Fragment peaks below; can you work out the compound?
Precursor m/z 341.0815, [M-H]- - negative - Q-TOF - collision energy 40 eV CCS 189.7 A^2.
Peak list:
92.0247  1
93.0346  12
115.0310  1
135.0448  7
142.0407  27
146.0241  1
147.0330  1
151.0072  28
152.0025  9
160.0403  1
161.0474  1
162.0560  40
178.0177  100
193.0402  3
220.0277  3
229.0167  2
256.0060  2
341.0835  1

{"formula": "C17H15ClN4O2", "smiles": "N#Cc1nc(N2CCN(C(=O)c3cccc(O)c3)CC2)ccc1Cl"}
